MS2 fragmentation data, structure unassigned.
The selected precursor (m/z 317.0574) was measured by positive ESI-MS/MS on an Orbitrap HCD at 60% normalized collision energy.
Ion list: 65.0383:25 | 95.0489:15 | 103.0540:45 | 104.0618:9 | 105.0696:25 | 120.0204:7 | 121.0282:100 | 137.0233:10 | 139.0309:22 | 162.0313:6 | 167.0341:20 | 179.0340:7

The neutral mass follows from [M+H]+ as 317.0574 - 1.0073 = 316.0501 Da.
Formula: C17H13ClO4, -0.4 ppm, RDBE 11 (one of 42 candidates at 5 ppm).
Explained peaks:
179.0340 C9H7O4+, loss of C8H7Cl
162.0313 C9H6O3+, loss of C8H8ClO
139.0309 C8H8Cl+, loss of C9H6O4
105.0696 C8H9+, loss of C9H5ClO4
104.0618 C8H8+, loss of C9H6ClO4
103.0540 C8H7+, loss of C9H7ClO4
Proposed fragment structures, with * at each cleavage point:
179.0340 *Oc1coc2cc(O)ccc2c1=O
162.0313 *c1coc2cc(O)ccc2c1=O
139.0309 *c1cc(C)c(Cl)c(C)c1
105.0696 *c1cc(C)c(*)c(C)c1
The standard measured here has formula C17H13ClO4 and structure Cc1cc(Oc2coc3cc(O)ccc3c2=O)cc(C)c1Cl.
